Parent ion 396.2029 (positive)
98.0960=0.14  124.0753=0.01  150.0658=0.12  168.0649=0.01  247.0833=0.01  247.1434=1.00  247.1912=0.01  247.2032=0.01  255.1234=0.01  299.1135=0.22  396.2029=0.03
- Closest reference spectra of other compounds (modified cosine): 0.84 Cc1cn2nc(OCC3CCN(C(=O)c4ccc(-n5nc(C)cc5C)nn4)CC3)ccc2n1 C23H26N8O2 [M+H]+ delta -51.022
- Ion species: [M+H]+
- From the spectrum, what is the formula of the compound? C21H25N5O3
- Fragment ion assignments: 247.1434 C14H19N2O2+, 150.0658 C7H8N3O+, 98.0960 C6H12N+
- Output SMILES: C1CN(C(=O)c2noc3c2CCCC3)CCC1COc1ccc2nc(C)cn2n1
- Instrument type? Orbitrap ID-X
- Collision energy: NCE 30
